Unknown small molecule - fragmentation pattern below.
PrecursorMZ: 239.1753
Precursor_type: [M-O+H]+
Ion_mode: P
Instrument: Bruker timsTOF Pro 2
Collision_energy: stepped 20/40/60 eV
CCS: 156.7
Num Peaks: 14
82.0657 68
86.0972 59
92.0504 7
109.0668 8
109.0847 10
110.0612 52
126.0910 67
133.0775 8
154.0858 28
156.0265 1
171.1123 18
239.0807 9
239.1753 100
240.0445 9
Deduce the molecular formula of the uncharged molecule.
C13H22N2O3
List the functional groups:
amide, lactam, methoxy
Structural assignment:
COCC1(CNC(=O)C2CCCC(=O)N2)CCC1
